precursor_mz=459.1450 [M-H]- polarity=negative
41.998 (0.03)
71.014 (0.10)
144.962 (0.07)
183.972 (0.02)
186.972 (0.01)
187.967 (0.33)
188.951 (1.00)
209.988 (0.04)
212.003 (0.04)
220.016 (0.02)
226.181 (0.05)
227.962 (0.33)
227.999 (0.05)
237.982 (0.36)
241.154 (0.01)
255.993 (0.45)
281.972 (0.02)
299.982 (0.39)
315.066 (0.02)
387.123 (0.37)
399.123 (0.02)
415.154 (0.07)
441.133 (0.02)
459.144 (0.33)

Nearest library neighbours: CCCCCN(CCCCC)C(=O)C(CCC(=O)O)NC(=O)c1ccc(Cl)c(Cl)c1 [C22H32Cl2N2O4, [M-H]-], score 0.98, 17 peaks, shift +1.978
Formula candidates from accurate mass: C12H29Cl2F3N8OS (+1.9 ppm), C21H30Cl2N2O5 (-2.0 ppm), C17H30FO11P (+2.8 ppm); 148 CHNOPSFCl formulas within 5 ppm
Which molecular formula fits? C21H30Cl2N2O5
What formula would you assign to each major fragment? 387.123 C18H25Cl2N2O3-, 299.982 C12H8Cl2NO4-, 255.993 C11H8Cl2NO2-
From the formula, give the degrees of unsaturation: 7
Assign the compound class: Amino acids, peptides, and analogues
Annotated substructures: carboxylic acid, amide, methoxy, benzene ring, aryl chloride
Substance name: Loxiglumide
SMILES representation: C(=O)(NC(CCC(=O)O)C(=O)N(CCCCC)CCCOC)c1ccc(Cl)c(Cl)c1
Instrument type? Orbitrap ID-X
CE: 30% (normalized)
